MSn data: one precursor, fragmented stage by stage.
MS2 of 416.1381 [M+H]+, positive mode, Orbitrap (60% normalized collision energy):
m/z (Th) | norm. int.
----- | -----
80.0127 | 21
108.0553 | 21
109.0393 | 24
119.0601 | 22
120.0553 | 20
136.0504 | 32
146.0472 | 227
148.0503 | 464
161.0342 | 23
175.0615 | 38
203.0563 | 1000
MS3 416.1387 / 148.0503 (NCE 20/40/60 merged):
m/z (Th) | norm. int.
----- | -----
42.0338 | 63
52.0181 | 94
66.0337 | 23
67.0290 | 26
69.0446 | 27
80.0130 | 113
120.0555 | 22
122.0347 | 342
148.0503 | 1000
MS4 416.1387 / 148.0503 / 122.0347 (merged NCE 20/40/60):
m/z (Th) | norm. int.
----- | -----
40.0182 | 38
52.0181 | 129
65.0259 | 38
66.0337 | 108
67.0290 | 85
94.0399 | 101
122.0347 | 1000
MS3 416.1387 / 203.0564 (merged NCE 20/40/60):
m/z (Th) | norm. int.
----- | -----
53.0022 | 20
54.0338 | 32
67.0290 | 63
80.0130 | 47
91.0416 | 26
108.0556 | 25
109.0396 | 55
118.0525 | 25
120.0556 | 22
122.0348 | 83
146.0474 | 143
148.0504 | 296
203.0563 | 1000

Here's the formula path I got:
C19H22N5O4S+, minus C10H15NO2S gives C9H7N4O2+
- State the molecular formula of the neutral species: C19H21N5O4S
- Suggested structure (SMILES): CCC(CS(=O)(=O)c1ccccc1)NC(=O)c1cnn(-c2ccc(=O)[nH]n2)c1C
- Exam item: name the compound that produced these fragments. N-[1-(benzenesulfonyl)butan-2-yl]-5-methyl-1-(6-oxo-1,6-dihydropyridazin-3-yl)-1H-pyrazole-4-carboxamide
